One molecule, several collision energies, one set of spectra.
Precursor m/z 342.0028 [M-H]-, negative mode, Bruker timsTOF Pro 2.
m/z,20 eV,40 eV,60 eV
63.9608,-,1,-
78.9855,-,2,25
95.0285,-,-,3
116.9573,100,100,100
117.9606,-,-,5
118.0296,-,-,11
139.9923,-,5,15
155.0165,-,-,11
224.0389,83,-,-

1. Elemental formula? C14H14ClNO3S2
2. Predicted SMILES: N(C(=O)c1sccc1Cl)C(C)c1ccc(S(C)(=O)=O)cc1
3. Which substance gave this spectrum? 3-chloro-N-[1-(4-methanesulfonylphenyl)ethyl]thiophene-2-carboxamide
